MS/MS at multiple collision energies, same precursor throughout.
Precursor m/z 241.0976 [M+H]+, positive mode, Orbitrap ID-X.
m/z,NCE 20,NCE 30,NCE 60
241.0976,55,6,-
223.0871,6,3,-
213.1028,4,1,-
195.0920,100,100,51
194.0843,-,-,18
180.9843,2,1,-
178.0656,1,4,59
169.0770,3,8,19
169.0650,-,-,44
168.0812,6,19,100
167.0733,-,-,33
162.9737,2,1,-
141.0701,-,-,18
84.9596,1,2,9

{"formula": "C14H12N2O2", "smiles": "Nc1ccc(C=Cc2cccc(C(=O)O)n2)cc1"}
